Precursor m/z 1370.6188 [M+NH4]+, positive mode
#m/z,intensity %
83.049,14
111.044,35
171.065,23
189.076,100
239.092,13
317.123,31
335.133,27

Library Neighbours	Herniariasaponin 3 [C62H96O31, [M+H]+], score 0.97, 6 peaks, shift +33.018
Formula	C62H96O32
Fragments	335.133 C14H23O9+, 317.123 C14H21O8+, 189.076 C8H13O5+, 83.049 C5H7O+
Class	Terpene glycosides
Smiles	CC(=O)OC1C(C)OC(OC(=O)C23CCC4(C)C(=CCC5C6(C)CC(O)C(OC7OC(C(=O)O)C(O)C(O)C7O)C(C)(C(=O)O)C6CCC54C)C2CC(C)(C)CC3O)C(OC2OC(C)C(O)C(OC3OC(CO)C(O)C(O)C3O)C2O)C1OC1OC(CO)C(O)C(O)C1O
Instrument	Orbitrap ID-X
Collision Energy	NCE 20
